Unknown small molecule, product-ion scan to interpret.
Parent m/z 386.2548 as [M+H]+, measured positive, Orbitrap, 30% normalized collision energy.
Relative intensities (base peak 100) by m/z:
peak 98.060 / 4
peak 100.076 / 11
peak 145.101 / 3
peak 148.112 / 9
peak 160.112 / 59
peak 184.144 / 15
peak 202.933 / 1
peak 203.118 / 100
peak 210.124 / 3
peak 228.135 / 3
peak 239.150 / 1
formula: C21H31N5O2
groups: aniline nitrogen; urea; benzene ring; piperazine; pyrrolidine
smiles: C(NC(=O)N1CCN(C(=O)N2CCCC2)CC1)c1ccccc1N1CCCC1
